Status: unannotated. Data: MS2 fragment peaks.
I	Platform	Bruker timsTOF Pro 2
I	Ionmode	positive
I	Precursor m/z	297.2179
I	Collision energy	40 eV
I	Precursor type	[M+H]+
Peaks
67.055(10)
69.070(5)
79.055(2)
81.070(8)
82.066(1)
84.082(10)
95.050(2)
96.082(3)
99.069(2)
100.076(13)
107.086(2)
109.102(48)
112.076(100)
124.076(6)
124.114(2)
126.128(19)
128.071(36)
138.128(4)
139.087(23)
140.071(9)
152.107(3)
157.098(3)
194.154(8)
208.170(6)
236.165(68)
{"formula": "C16H28N2O3", "smiles": "COCCC1(CNC(=O)C2(C)CCC(=O)NC2)CCCC1"}
